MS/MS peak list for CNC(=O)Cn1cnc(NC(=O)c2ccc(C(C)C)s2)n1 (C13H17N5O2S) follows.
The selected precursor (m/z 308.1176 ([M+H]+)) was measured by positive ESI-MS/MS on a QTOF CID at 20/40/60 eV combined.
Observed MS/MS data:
# tall (over 30%)
85.0111, 153.0378, 182.0681, 290.1076, 308.1183
# medium (5 to 30%)
91.0549, 97.0115, 110.0193, 111.0300, 125.0428, 127.0587, 138.0145, 219.0707, 274.0761, 275.0834
# short (up to 5%)
72.0446, 81.0703, 123.0306, 155.0334
Ion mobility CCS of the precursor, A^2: 176.6
